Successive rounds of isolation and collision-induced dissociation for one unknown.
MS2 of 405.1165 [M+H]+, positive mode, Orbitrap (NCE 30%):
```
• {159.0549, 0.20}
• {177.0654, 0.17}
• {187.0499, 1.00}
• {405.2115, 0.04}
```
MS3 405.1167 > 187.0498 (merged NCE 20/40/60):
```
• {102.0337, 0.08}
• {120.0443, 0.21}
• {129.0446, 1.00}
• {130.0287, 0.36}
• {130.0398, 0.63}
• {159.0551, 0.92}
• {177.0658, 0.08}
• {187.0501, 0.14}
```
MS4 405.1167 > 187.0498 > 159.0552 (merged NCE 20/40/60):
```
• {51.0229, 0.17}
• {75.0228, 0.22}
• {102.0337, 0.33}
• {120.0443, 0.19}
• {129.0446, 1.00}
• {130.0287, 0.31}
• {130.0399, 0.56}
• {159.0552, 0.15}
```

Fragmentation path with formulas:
C19H16F3N4O3+ -(C9H9F3N2O)-> C10H7N2O2+ -(CO)-> C9H7N2O+
formula: C19H15F3N4O3
smiles: O(c1ccnc(C(F)(F)F)c1)C1CN(C(=O)Cn2cnc3ccccc3c2=O)C1
